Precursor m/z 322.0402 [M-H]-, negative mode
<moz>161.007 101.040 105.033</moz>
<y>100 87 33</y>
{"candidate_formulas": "C15H9N5O2S (-0.7 ppm), C7H19ClN3O5PS (+1.0 ppm), C13H11FN3O4P (+1.1 ppm); 42 CHNOPSFCl formulas within 5 ppm", "formula": "C15H9N5O2S", "fragments": "161.007 C9H5OS-", "groups": "amide, benzene ring, pyridine", "smiles": "O=C(Nc1cccn2nnnc12)c1cc2ccccc2c(=O)s1", "instrument": "Orbitrap ID-X", "collision_energy": "NCE 60"}
